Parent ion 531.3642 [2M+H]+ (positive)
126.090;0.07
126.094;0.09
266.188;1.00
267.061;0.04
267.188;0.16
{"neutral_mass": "265.1790", "formula": "C14H23N3O2", "groups": "urea", "smiles": "CCc1noc(CC)c1CNC(=O)NC1CC(C)C1", "instrument": "Bruker timsTOF Pro 2", "collision_energy": "20 eV", "ccs": "235.5"}
